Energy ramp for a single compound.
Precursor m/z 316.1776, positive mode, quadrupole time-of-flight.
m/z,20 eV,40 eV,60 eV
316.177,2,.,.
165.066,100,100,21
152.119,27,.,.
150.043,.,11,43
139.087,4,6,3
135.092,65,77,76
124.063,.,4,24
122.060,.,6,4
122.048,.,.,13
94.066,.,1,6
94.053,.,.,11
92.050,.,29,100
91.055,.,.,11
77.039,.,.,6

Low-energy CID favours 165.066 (C8H9N2O2+), whereas high-energy CID favours 92.050 (C6H6N+).
{"adduct": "[M+H]+", "fragments": "165.066 C8H9N2O2+; 152.119 C8H14N3+; 135.092 C8H11N2+; 94.053 C5H6N2+; 92.050 C6H6N+", "formula": "C16H21N5O2", "smiles": "COc1ccc(C)nc1NC(=O)NCc1cc(C2CC2)n(C)n1", "name": "3-[(5-cyclopropyl-1-methyl-1H-pyrazol-3-yl)methyl]-1-(3-methoxy-6-methylpyridin-2-yl)urea"}
